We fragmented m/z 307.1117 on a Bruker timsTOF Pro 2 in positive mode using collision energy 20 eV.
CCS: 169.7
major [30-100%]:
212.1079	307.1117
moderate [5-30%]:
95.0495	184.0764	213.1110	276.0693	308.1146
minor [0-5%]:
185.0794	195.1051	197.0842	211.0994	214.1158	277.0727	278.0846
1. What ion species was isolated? [M+H]+
2. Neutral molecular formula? C15H18N2O3S
3. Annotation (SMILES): CNS(=O)(=O)c1ccc2c(c1)N(C(=O)C1=CCCC1)CC2
4. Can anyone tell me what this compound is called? 1-(cyclopent-1-ene-1-carbonyl)-N-methyl-2,3-dihydro-1H-indole-6-sulfonamide
